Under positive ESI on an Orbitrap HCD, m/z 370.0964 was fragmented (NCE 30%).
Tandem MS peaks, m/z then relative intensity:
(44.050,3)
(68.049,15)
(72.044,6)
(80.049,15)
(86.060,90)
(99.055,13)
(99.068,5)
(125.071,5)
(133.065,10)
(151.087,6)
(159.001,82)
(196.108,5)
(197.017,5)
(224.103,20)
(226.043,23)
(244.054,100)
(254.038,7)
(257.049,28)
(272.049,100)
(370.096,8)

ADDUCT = [M+H]+
FORMULA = C16H17ClFN3O4
SMILES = CCc1nnc(C2CC(O)CN2C(=O)COc2ccc(F)c(Cl)c2)o1
